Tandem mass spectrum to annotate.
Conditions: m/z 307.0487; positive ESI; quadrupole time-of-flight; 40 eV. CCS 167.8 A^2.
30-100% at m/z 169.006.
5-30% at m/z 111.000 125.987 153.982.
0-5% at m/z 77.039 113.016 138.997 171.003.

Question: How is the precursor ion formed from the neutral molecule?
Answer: [M+H]+
Question: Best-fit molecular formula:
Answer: C14H11ClN2O4
Question: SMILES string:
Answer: COc1cccc(Cl)c1C(=O)Nc1ccc([N+](=O)[O-])cc1
